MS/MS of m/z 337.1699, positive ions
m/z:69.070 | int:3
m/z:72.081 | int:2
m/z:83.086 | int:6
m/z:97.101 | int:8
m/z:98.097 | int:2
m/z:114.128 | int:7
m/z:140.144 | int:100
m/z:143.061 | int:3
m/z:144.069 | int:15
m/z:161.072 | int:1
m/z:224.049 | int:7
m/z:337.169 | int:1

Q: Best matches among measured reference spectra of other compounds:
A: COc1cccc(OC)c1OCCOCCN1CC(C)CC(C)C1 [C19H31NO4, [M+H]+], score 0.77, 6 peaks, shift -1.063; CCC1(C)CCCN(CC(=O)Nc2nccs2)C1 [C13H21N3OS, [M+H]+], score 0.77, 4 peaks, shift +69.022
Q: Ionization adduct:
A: [M+H]+
Q: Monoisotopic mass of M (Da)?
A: 336.1620
Q: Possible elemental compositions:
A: C16H24N4O2S (+1.9 ppm), C15H26ClFN2O3 (+3.0 ppm), C16H21FN4O3 (+8.5 ppm); 43 CHNOPSFCl formulas within 10 ppm
Q: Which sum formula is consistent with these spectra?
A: C16H24N4O2S
Q: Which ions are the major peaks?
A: 144.069 C9H8N2+, 140.144 C9H18N+, 97.101 C7H13+
Q: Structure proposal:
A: CC1CC(C)CN(CCNc2ccc(S(N)(=O)=O)cc2C#N)C1
Q: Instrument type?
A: Bruker timsTOF Pro 2
Q: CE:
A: 40 eV
Q: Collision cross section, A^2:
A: 184.1
